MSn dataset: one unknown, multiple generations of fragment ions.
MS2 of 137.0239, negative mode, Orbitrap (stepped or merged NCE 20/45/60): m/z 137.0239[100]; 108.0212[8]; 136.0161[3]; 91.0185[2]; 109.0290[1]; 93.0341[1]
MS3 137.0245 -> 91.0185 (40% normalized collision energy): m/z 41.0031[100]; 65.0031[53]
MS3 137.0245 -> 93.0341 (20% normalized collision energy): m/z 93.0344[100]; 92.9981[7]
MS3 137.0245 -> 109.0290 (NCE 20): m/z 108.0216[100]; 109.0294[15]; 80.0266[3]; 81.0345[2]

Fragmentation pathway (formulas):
C7H5O3- -(CH2O2)-> C6H3O-
C7H5O3- -(CO2)-> C6H5O-
C7H5O3- -(CO)-> C6H5O2-
1. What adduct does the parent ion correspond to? [M-H]-
2. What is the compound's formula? C7H6O3
3. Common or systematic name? 3,4-Dihydroxybenzaldehyde
4. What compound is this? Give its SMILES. O=Cc1ccc(O)c(O)c1
